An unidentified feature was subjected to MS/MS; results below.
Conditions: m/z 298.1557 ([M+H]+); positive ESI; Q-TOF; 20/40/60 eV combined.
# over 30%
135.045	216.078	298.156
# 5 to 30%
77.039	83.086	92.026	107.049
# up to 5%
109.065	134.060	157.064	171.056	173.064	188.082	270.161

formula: C17H19N3O2
name: 5-(cyclohexylamino)-2-(4-methoxyphenyl)-1,3-oxazole-4-carbonitrile
smiles: O(C)c1ccc(-c2nc(C#N)c(NC3CCCCC3)o2)cc1
